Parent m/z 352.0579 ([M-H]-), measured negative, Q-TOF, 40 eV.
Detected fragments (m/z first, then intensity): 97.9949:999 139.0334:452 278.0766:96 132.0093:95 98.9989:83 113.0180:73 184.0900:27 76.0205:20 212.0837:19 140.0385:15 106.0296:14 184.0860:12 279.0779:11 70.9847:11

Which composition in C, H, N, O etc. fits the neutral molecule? C15H13F2N3O3S. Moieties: amide; thioether; benzene ring; imidazole. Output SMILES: C(Sc1nccn1C1CC1)C(=O)Nc1ccc2c(c1)OC(F)(F)O2.
